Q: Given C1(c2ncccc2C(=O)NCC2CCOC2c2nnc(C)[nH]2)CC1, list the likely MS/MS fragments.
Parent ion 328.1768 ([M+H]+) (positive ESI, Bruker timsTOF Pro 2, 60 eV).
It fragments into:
strong (>30%): 91.0546 117.0577 [C8H7N+] 118.0652 [C8H8N+] 146.0606 [C9H8NO+]
medium (5-30%): 78.0344 [C5H4N+] 90.0467 [C7H6+] 136.0876 [C7H10N3+] 166.0984 [C8H12N3O+]
weak (<5%): 83.0494 [C5H7O+] 84.0557 [C3H6N3+] 89.0390 [C7H5+] 92.0494 [C6H6N+] 95.0610 [C5H7N2+] 96.0563 [C4H6N3+] 112.0511 [C4H6N3O+] 128.0497 [C9H6N+] 134.0716 [C7H8N3+] 145.0522 [C7H5N4+] 148.0870 [C8H10N3+] 160.0631
CCS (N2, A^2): 181.0
